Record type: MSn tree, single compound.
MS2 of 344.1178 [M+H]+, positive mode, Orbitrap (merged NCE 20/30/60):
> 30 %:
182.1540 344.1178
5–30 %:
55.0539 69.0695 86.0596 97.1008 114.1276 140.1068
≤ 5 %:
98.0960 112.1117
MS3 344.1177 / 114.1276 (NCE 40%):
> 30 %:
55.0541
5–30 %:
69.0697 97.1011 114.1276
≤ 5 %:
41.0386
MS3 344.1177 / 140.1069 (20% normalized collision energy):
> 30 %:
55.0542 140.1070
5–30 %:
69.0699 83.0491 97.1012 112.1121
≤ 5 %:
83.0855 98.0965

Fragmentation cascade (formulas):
C17H24Cl2NO2+, minus C10H8Cl2O2 gives C7H16N+
C17H24Cl2NO2+, minus C9H10Cl2O gives C8H14NO+
{"formula": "C17H23Cl2NO2", "smiles": "C(=O)(CCCOc1ccc(Cl)cc1Cl)N1CC(C)CC(C)C1", "name": "4-(2,4-dichlorophenoxy)-1-(3,5-dimethylpiperidin-1-yl)butan-1-one"}
